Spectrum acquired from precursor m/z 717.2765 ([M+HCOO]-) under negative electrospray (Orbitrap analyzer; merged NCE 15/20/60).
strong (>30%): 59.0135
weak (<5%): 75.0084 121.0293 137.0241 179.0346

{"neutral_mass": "672.2782", "formula": "C35H44O13", "precursor_ion": "C36H45O15-", "fragments": "75.0084 C2H3O3-, 59.0135 C2H3O2-", "diagnostic_ions": "59.0135 = acetate or sugar cross-ring ion", "smiles": "CC(=O)OC1C2(O)CC(C)C(OC(=O)c3ccccc3)C2C(OC(=O)CO)C2(OC(C)=O)CC3C(=O)C(C)(C)CC3C1(C)C2OC(C)=O", "main_family": "Euphorbiaceae"}
